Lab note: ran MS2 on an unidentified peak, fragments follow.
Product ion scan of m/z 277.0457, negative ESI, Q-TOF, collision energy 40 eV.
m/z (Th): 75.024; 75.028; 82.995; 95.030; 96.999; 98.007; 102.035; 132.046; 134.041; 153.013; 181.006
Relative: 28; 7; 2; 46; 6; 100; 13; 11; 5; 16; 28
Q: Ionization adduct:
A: [M-H]-
Q: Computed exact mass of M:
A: 278.0525
Q: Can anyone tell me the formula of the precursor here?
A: C13H10FN2O2S-
Q: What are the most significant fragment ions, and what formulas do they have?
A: 98.007 C4H4NS-; 95.030 C6H4F-; 75.024 C6H3-
Q: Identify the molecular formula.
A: C13H11FN2O2S
Q: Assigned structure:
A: O=C(CNC(=O)c1ccccc1F)Nc1ccsc1
